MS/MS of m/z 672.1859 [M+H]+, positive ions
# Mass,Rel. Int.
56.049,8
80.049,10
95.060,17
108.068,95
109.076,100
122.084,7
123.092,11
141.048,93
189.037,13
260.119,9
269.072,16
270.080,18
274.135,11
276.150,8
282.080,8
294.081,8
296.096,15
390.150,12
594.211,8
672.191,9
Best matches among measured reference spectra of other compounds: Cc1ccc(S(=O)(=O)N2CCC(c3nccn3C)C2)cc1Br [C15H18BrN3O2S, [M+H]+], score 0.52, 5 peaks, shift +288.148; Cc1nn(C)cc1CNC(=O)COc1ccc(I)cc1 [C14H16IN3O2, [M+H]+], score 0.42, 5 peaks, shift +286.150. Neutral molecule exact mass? 671.1792. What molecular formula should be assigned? C35H34ClN5O3S2. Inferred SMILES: Cc1c2c(nn1C)CSCc1cc(n(C)n1)CSc1cc(c3ccccc3c1)OCCCc1c(C(=O)O)n(C)c3c-2c(Cl)ccc13. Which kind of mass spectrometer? Orbitrap ID-X. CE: merged NCE 20/30/60.
